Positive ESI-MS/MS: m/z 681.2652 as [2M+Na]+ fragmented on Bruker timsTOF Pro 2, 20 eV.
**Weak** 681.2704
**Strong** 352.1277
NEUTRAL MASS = 329.1376
FORMULA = C17H19N3O4
FRAGMENTS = 352.1277 C17H19N3NaO4+
